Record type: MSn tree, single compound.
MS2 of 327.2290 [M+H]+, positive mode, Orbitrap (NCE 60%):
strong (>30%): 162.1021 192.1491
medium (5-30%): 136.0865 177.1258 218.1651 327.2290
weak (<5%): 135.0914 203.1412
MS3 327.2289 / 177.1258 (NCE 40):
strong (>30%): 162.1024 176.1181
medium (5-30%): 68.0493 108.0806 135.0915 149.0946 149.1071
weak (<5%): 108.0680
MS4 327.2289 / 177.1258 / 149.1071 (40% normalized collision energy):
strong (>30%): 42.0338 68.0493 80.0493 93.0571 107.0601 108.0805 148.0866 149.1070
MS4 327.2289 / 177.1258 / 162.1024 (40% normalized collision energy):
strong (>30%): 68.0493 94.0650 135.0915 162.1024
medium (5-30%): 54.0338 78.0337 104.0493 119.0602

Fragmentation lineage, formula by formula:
C18H27N6+, minus C8H12N3 gives C10H15N3+, minus CH2N gives C9H13N2+
C18H27N6+, minus C8H12N3 gives C10H15N3+, minus CH3 gives C9H12N3+
formula	C18H26N6
smiles	Cc1nc(N2CCN(c3ncncc3C)CC2)cc(C(C)(C)C)n1
